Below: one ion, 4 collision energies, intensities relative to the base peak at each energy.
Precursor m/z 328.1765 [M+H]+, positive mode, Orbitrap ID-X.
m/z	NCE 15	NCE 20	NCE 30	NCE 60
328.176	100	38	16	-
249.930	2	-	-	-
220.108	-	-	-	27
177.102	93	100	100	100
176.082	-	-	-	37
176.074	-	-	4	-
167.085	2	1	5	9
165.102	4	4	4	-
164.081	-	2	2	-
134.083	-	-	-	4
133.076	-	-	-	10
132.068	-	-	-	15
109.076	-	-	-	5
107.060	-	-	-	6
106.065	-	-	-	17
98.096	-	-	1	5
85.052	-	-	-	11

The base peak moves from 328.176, C17H22N5O2+, at the lowest energy to 177.102, C10H13N2O+, at the highest.
Fragment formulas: 220.108 C11H14N3O2+, 177.102 C10H13N2O+, 176.082 C9H10N3O+, 133.076 C8H9N2+, 132.068 C8H8N2+
Formula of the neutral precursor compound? C17H21N5O2
Deduced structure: Cc1ncnc(C(=O)NCc2ccc(N3CCOCC3)nc2)c1C
